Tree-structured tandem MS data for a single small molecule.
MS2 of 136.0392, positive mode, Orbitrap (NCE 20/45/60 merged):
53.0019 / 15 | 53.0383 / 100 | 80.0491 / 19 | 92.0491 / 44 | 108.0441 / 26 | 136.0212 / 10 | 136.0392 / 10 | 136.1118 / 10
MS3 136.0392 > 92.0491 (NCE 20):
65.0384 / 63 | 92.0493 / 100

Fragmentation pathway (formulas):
C7H6NO2+ -(CO2)-> C6H6N+
Q: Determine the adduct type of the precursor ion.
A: [M+H-H2O]+
Q: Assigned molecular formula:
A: C7H7NO3
Q: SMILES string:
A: O=c1c(C)c[nH]cc1C(=O)O
